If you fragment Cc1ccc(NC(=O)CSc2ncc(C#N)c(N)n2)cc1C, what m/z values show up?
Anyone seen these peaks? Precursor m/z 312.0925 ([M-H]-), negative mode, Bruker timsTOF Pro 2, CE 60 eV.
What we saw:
[64.007,38]
[65.016,226]
[90.010,137]
[92.026,923]
[117.021,126]
[119.036,22]
[130.053,21]
[131.036,24]
[132.045,58]
[143.061,44]
[144.070,72]
[145.078,1000]
CCS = 174.1
